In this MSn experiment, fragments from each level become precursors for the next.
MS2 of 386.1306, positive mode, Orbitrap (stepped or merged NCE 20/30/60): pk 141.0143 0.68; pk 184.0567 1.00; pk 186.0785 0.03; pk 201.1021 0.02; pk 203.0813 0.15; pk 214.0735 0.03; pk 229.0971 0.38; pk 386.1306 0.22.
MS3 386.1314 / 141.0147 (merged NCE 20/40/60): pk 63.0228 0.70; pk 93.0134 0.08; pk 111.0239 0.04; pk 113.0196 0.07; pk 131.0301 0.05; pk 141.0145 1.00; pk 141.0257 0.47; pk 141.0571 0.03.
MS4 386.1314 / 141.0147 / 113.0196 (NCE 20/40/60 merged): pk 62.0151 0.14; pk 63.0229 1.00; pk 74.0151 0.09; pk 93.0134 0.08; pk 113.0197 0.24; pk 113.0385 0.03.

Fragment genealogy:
C20H18F2N3O3+, minus C13H15N3O2 gives C7H3F2O+, minus CO gives C6H3F2+
Which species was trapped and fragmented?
[M+H]+
Molecular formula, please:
C20H17F2N3O3
Structure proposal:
COc1ccc(-c2ccc(=O)n(CCNC(=O)c3c(F)cccc3F)n2)cc1
